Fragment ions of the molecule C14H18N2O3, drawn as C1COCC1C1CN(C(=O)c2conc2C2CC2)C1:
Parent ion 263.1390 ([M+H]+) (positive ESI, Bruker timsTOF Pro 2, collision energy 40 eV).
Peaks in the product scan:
{"peaks": [[68.0138,76],[79.0550,3],[80.0501,13],[81.0708,4],[96.0087,4],[108.0448,100],[128.1075,2],[136.0395,21]]}
CCS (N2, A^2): 161.7
